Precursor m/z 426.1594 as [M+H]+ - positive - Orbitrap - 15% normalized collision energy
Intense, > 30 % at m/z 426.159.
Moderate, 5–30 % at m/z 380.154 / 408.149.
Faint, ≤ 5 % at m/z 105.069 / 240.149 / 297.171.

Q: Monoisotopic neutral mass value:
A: 425.1522
Q: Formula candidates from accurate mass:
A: C21H23N5O3S (-0.1 ppm), C19H25FN3O5P (+1.3 ppm), C15H28ClF4N3O2S (-1.3 ppm), C15H24N9O2PS (+2.3 ppm), C16H32ClF3NO2PS (-2.5 ppm); 83 CHNOPSFCl formulas within 5 ppm
Q: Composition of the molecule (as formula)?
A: C21H23N5O3S
Q: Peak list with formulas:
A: 408.149 C21H22N5O2S+, 380.154 C20H22N5OS+, 240.149 C15H18N3+
Q: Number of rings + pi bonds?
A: 13
Q: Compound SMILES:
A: O=C(c1cncs1)N1CCC(Cc2cn(CCc3ccccc3)nn2)(C(=O)O)CC1
Q: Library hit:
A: 4-{[1-(2-phenylethyl)-1H-1,2,3-triazol-4-yl]methyl}-1-(1,3-thiazole-5-carbonyl)piperidine-4-carboxylic acid
